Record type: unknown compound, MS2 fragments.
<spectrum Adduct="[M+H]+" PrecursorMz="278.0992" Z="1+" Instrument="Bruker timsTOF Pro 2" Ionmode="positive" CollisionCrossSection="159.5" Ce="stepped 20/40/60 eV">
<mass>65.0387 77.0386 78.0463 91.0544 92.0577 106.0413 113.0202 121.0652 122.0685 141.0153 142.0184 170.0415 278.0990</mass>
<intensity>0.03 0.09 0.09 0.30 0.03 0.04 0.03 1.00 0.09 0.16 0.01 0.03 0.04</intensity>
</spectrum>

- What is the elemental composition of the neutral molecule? C15H13F2NO2
- Which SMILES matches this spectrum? N(Cc1cccc(OC)c1)C(=O)c1cc(F)ccc1F
